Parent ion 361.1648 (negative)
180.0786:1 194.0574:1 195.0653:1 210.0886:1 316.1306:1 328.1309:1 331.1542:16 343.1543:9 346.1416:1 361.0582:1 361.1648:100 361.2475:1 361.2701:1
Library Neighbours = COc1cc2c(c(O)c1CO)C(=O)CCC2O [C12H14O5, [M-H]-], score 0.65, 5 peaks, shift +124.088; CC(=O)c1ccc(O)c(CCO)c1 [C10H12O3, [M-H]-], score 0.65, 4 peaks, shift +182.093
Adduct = [M-H]-
Candidate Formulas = C19H21F3N4 (+0.7 ppm), C18H28F2O3S (-1.8 ppm), C14H19FN10O (-1.8 ppm), C20H26O6 (-2.4 ppm), C15H29F3O4S (-4.9 ppm); 34 CHNOPSFCl formulas within 5 ppm
Formula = C20H26O6
Name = Tetrahydrodehydrodiconiferyl alcohol
Smiles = c1(OC)cc(CC(CO)c2cc(CCCO)cc(OC)c2O)ccc1O
Instrument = Orbitrap ID-X
Collision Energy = NCE 20
